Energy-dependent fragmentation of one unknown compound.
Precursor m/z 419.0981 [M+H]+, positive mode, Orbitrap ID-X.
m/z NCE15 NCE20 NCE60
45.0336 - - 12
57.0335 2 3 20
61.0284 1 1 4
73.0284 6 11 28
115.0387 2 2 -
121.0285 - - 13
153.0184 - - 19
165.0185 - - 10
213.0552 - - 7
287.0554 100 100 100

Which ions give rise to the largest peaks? 287.0554 C15H11O6+, 153.0184 C7H5O4+, 73.0284 C3H5O2+, 57.0335 C3H5O+, 45.0336 C2H5O+
Give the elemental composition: C20H18O10
Name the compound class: Flavonoid glycosides
Biosynthetic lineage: Shikimates and Phenylpropanoids; Flavonoids
SMILES: O=c1c(OC2OCC(O)C(O)C2O)c(-c2ccc(O)cc2)oc2cc(O)cc(O)c12
Known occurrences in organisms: Rosa gallica, Rosa chinensis
